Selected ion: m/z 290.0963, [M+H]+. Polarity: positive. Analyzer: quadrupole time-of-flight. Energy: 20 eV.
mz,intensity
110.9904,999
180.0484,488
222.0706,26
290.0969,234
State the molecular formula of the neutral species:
C14H15N3O2S
Ion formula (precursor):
C14H16N3O2S+
Identify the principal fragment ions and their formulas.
180.0484 C9H10NOS+; 110.9904 C5H3OS+
Compound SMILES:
O=C(c1ccsc1)N1CCCC1c1noc(C2CC2)n1
